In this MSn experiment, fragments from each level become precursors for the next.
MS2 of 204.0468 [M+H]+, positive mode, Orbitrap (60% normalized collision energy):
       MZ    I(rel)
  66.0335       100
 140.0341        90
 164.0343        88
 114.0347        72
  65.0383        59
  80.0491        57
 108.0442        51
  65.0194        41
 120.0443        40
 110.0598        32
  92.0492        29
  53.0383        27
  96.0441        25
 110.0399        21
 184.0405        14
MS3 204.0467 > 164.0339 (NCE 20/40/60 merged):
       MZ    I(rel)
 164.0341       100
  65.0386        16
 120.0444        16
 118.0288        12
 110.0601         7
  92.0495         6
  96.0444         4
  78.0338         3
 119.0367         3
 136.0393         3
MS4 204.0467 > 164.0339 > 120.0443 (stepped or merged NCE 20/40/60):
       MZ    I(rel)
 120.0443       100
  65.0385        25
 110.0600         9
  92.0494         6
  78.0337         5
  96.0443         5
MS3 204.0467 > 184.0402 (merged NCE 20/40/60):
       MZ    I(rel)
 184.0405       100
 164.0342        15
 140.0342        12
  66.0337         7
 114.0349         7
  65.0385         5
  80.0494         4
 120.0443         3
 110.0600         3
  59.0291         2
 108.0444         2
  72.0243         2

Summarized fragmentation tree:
C8H8F2NO3+ -(F2H2)-> C8H6NO3+ -(CO2)-> C7H6NO+
C8H8F2NO3+ -(FH)-> C8H7FNO3+
So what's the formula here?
C8H7F2NO3
Predicted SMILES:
O=C(O)c1ccn(CC(F)F)c(=O)c1
Which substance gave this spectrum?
1-(2,2-difluoroethyl)-2-oxo-1,2-dihydropyridine-4-carboxylic acid
